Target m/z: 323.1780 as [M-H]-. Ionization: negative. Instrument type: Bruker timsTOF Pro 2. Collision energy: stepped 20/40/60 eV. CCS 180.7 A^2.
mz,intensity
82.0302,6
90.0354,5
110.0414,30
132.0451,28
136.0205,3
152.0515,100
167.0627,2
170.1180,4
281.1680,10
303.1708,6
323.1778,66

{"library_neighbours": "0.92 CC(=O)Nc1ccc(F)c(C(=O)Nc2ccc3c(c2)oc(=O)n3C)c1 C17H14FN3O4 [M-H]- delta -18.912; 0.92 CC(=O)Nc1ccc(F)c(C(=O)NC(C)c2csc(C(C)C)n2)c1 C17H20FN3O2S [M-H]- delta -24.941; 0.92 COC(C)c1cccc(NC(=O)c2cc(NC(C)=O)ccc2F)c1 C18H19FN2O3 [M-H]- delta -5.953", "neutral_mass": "324.1849", "formula": "C17H25FN2O3", "smiles": "CC(=O)Nc1ccc(F)c(C(=O)NCC(C)(O)CCC(C)C)c1", "name": "5-acetamido-2-fluoro-N-(2-hydroxy-2,5-dimethylhexyl)benzamide"}
